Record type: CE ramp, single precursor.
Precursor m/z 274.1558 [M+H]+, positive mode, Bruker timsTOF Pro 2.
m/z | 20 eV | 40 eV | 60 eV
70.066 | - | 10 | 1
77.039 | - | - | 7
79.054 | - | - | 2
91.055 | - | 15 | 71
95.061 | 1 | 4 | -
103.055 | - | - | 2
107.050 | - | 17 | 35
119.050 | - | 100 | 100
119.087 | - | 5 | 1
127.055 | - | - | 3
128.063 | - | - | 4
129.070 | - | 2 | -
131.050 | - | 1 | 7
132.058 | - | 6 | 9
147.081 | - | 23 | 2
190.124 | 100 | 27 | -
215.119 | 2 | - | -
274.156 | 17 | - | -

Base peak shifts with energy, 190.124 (C12H16NO+) first, then 119.050 (C8H7O+) at the top of the ramp.
- Exercise: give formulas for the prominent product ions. 190.124 C12H16NO+, 147.081 C10H11O+, 119.050 C8H7O+, 107.050 C7H7O+, 91.055 C7H7+
- Identify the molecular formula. C15H19N3O2
- Annotation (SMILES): Cc1nc(CN2CCC(c3ccc(O)cc3)CC2)no1
